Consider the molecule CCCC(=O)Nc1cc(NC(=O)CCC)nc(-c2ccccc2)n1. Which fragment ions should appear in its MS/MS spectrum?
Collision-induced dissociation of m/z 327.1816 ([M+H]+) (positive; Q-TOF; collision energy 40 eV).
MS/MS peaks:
187.099 Th, 100 = C10H11N4+ / 188.096 Th, 12 / 257.140 Th, 7 = C14H17N4O+ / 104.050 Th, 4 / 84.056 Th, 3 / 121.077 Th, 2
Ion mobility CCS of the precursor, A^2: 188.3
